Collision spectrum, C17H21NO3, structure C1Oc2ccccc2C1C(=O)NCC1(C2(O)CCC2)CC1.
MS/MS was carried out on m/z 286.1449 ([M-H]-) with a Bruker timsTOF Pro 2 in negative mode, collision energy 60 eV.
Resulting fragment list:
**30-100%** 117.0349; 119.0505
**5-30%** 93.0349; 146.0243
**0-5%** 147.0434
Collision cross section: 168.3
